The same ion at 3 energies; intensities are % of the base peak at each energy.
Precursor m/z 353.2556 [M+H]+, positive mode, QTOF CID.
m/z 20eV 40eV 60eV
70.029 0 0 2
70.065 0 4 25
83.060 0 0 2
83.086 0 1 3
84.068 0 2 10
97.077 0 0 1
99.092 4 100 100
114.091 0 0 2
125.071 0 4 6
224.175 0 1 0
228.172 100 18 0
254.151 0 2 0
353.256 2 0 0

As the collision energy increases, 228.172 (C11H22N3O2+) gives way to 99.092 (C5H11N2+) as the dominant ion.
Formula	C18H32N4O3
Smiles	CC1CN(C(=O)CN2CCN(C(=O)NC3CCCCC3)CC2)CCO1
